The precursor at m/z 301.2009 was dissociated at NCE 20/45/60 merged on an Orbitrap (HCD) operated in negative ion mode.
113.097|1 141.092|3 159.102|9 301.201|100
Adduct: [M-H]-
Neutral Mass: 302.2093
Candidate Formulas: C17H31FOS (+0.7 ppm), C16H30O5 (-3.8 ppm), C12H26F4N4 (-3.9 ppm); 5 CHNOPSFCl formulas within 5 ppm
Formula: C16H30O5
Fragments: 159.102 C8H15O3-; 141.092 C8H13O2-
Class: Lipids and lipid-like molecules > Fatty Acyls > Fatty acids and conjugates
Smiles: C(=O)(O)C(C)(C)CCCCOCCCCC(C)(C)C(=O)O
Name: Gemcabene
